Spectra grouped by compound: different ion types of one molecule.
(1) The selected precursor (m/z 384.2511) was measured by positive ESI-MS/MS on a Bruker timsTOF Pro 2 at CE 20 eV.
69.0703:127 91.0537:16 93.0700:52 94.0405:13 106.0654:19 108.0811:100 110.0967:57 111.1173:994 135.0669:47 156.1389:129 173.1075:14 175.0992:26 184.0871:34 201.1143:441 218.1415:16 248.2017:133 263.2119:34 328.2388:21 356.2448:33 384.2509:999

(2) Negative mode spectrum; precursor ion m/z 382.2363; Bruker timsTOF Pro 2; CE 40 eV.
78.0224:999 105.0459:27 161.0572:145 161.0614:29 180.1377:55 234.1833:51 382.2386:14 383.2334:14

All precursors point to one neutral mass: 383.2438 from 384.2511 as [M+H]+; 383.2436 from 382.2363 as [M-H]-.
Q: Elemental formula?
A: C20H29N7O
Q: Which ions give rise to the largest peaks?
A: from the [M+H]+ precursor, 248.2017 C16H26NO+; 156.1389 C9H18NO+; 111.1173 C8H15+; 108.0811 C7H10N+; 69.0703 C5H9+
Q: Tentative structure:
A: CC1(C(=O)NC2CC3(C2)CC(Nc2ccc4nnnn4n2)C3)CCCCCC1
Q: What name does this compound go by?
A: 1-methyl-N-[6-({[1,2,3,4]tetrazolo[1,5-b]pyridazin-6-yl}amino)spiro[3.3]heptan-2-yl]cycloheptane-1-carboxamide
